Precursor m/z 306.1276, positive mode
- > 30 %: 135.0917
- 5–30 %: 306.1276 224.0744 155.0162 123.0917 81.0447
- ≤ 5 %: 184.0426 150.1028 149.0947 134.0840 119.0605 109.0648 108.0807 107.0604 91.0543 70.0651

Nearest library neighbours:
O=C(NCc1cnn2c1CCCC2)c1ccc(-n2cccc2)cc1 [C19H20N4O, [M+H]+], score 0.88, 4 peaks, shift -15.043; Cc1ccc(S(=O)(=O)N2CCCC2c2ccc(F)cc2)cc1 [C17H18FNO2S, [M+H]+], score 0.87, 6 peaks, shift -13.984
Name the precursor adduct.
[M+H]+
Theoretical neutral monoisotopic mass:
305.1198
What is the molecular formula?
C15H19N3O2S
Assign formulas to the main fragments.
224.0744 C11H14NO2S+, 155.0162 C7H7O2S+, 135.0917 C8H11N2+, 134.0840 C8H10N2+, 123.0917 C7H11N2+, 81.0447 C4H5N2+
Number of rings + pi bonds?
8
What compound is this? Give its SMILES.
O=S(=O)(c1cccc(C)c1)N1CCCCC1c1ccn[nH]1
Instrument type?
Orbitrap ID-X
CE:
30% (normalized)
